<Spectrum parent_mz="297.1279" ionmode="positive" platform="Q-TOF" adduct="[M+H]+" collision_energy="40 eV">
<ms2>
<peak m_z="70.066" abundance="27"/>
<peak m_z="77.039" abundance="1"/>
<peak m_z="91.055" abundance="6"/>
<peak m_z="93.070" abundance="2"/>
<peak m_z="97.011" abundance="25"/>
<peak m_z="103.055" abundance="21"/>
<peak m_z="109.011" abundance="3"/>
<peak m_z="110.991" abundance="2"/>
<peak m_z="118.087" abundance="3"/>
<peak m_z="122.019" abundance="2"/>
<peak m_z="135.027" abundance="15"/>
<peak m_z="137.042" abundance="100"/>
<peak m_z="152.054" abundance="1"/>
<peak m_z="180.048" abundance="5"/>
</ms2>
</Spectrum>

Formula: C14H20N2O3S
Smiles: COC1COCC1NC(=O)N1CCCC1c1cccs1
